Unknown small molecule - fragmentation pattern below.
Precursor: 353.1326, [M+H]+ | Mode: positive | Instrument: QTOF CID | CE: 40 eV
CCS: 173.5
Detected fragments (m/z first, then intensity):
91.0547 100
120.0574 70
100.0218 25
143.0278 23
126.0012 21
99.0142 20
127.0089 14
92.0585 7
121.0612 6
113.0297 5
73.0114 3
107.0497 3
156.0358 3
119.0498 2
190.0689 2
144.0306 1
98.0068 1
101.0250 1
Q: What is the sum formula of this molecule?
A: C20H20N2O2S
Q: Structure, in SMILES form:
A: Cc1ncsc1C(=O)NCCc1ccc(OCc2ccccc2)cc1
